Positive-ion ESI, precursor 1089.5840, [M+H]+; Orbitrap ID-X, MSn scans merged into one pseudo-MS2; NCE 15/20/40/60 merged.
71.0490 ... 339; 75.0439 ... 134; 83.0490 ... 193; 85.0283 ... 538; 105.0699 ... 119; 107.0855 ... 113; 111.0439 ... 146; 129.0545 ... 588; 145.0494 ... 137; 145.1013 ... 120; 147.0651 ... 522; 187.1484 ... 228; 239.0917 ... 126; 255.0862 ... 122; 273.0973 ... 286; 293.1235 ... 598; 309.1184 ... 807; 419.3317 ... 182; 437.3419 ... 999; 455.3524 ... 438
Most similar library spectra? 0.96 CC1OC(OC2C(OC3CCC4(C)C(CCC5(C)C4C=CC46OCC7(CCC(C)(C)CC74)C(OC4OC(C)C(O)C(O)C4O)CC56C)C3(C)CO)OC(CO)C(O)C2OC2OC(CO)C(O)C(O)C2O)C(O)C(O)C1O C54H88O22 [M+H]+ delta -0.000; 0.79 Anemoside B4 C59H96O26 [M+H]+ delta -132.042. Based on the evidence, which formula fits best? C54H88O22. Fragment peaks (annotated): 437.3419 C30H45O2+, 309.1184 C12H21O9+, 293.1235 C12H21O8+. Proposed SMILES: CC1OC(OC2C(CO)OC(OC3C(O)C(CO)OC(OC4CCC5(C)C(CCC6(C)C5C=CC57OCC8(CCC(C)(C)CC85)C(O)CC67C)C4(C)CO)C3OC3OC(C)C(O)C(O)C3O)C(O)C2O)C(O)C(O)C1O.
